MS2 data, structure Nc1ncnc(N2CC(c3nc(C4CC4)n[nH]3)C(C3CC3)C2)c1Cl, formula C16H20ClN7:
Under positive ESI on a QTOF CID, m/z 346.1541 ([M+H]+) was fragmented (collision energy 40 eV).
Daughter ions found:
# Tall (> 30 %)
136.088, 148.087, 157.028, 190.134, 202.134
# Medium (5–30 %)
110.072, 122.072, 145.028, 160.087, 174.103, 186.103, 195.044, 237.090, 346.154
